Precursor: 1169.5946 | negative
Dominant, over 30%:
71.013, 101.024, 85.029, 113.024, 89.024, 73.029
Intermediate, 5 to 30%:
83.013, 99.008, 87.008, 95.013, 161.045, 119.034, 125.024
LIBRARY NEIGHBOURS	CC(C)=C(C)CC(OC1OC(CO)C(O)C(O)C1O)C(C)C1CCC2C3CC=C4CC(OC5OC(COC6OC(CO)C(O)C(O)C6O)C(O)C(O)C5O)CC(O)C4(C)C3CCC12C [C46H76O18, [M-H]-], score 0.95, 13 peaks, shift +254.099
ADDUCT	[M+HCOO]-
NEUTRAL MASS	1124.5979
FORMULA	C54H92O24
PRECURSOR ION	C55H93O26-
FRAGMENTS	113.024 C5H5O3-; 101.024 C4H5O3-; 99.008 C4H3O3-; 89.024 C3H5O3-; 85.029 C4H5O2-; 83.013 C4H3O2-; 73.029 C3H5O2-; 71.013 C3H3O2-
NP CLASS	Terpenoids > Triterpenoids > Cucurbitane triterpenoids
SMILES	CC(CCC(OC1OC(CO)C(O)C(O)C1OC1OC(CO)C(O)C(O)C1O)C(C)(C)O)C1CCC2(C)C3CC=C4C(CCC(OC5OC(COC6OC(CO)C(O)C(O)C6O)C(O)C(O)C5O)C4(C)C)C3(C)C(O)CC12C
NAME	Mogroside IV
MAIN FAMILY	Cucurbitaceae
INSTRUMENT	Orbitrap ID-X
COLLISION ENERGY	NCE 60
